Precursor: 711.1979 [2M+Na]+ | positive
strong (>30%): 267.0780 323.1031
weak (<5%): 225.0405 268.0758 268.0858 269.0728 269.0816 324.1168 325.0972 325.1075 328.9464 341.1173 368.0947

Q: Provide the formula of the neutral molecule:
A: C14H20N2O6S
Q: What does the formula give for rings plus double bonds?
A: 6
Q: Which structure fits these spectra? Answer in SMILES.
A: c1(OCC)ccc(S(=O)(=O)N(C)C)cc1NC(=O)C(C)C(=O)O
Q: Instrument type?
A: Bruker timsTOF Pro 2
Q: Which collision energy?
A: 60 eV
Q: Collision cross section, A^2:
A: 242.8
